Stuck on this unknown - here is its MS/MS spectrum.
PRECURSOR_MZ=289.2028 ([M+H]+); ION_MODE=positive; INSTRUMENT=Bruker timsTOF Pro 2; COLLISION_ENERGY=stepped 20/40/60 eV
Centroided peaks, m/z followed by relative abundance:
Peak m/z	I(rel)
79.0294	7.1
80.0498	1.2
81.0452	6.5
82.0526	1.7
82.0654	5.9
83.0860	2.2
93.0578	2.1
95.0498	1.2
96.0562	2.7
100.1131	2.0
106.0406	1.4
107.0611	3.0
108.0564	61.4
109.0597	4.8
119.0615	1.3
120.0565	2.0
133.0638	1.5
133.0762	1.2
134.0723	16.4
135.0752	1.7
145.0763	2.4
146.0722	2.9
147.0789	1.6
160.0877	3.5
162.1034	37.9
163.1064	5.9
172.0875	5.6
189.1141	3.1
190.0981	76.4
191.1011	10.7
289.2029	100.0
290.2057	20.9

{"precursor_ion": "C16H25N4O+", "fragments": "190.0981 C10H12N3O+, 162.1034 C9H12N3+, 108.0564 C5H6N3+", "formula": "C16H24N4O", "groups": "amide, aniline nitrogen, piperidine", "smiles": "O=C(NC1CCCCC1)C1CCN(c2cnccn2)CC1"}
